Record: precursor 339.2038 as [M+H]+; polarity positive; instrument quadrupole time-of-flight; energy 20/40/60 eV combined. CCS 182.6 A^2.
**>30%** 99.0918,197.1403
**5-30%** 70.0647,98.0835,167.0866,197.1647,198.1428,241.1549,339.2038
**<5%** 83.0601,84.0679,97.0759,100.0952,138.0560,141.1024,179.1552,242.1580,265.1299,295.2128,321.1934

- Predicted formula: C16H26N4O4
- 2D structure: CCc1nc(CN2CCN(C(=O)C(C(=O)O)C(C)(C)C)CC2)no1
